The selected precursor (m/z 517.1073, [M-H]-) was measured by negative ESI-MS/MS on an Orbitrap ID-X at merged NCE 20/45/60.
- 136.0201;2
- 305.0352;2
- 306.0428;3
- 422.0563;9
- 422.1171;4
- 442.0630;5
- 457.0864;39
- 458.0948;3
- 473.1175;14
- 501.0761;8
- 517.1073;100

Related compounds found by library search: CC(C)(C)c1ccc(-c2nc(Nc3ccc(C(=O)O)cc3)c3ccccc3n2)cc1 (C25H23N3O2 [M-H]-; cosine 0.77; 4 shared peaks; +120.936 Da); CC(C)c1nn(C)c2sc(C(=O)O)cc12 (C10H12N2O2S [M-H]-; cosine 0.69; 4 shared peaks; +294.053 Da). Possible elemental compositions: C20H31Cl2F2N2O3PS (+1.5 ppm), C16H33ClFO11PS (-1.5 ppm), C27H20ClFN4O4 (-2.2 ppm), C30H21F3O3S (-3.4 ppm); 301 CHNOPSFCl formulas within 5 ppm. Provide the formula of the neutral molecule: C27H20ClFN4O4. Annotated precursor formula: C27H19ClFN4O4-. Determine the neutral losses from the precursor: CO2 (carbon dioxide) to 473.1175. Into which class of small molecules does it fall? Organoheterocyclic compounds > Benzazepines. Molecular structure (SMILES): COc1cc(Nc2ncc3c(n2)-c2ccc(Cl)cc2C(c2c(F)cccc2OC)=NC3)ccc1C(=O)O. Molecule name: Alisertib.
